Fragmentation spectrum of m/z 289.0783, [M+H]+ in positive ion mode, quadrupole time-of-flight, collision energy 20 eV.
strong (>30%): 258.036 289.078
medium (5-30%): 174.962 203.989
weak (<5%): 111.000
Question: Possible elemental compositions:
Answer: C12H17ClN2O2S (+3.8 ppm), C10H10F6N2O (+4.5 ppm), C8H7F3N8O (+5.3 ppm), C7H11F3N4O5 (+10.0 ppm); 53 CHNOPSFCl formulas within 10 ppm
Question: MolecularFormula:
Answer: C12H17ClN2O2S
Question: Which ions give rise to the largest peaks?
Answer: 258.036 C11H13ClNO2S+; 203.989 C7H7ClNO2S+; 174.962 C6H4ClO2S+
Question: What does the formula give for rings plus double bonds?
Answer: 5
Question: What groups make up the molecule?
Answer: secondary amine, sulfonamide, benzene ring, piperidine, aryl chloride
Question: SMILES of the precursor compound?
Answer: CNC1CCCN(S(=O)(=O)c2cccc(Cl)c2)C1
Question: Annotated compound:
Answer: 1-(3-chlorobenzenesulfonyl)-N-methylpiperidin-3-amine
